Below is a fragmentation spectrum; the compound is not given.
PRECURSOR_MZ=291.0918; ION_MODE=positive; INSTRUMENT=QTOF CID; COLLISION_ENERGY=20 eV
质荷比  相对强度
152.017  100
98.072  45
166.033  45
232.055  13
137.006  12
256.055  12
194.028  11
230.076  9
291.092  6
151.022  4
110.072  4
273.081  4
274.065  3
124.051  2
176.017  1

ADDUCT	[M+H]+
FORMULA	C13H14N4O2S
SMILES	Cn1ccc(NC(=O)c2ccccc2SCC(N)=O)n1
